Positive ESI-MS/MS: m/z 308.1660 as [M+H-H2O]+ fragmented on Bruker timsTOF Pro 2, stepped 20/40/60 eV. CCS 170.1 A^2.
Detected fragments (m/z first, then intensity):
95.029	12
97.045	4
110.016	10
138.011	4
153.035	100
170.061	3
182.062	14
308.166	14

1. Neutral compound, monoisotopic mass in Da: 325.1689
2. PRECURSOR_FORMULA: C17H23FNO3+
3. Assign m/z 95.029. C6H4F+
4. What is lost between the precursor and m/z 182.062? C8H14O
5. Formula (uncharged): C17H24FNO4
6. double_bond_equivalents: 6
7. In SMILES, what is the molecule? COc1ccc(F)cc1C(=O)NCC(C)(C)C1(O)CCOCC1
